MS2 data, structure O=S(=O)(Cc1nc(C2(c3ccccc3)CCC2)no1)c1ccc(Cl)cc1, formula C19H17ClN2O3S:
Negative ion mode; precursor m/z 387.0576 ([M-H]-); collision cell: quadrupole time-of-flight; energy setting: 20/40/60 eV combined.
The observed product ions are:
111.000 31 C6H4Cl-
126.995 3
174.963 72 C6H4ClO2S-
213.973 2
214.958 5
359.026 17 C17H12ClN2O3S-
387.058 100 C19H16ClN2O3S-
